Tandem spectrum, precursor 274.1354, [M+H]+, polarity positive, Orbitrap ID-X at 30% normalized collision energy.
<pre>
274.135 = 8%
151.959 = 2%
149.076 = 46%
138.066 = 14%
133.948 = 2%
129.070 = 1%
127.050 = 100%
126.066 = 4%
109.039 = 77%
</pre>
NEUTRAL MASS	273.1277
CANDIDATE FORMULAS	C7H18ClF2N7 (+0.4 ppm), C15H16FN3O (+1.4 ppm), C12H17F2N3O2 (-2.8 ppm); 6 CHNOPSFCl formulas within 5 ppm
FORMULA	C15H16FN3O
GROUPS	amide, benzene ring, pyrrolidine, pyrazole, aryl fluoride
SMILES	Cn1ccc(C(=O)N2CCCC2c2cccc(F)c2)n1
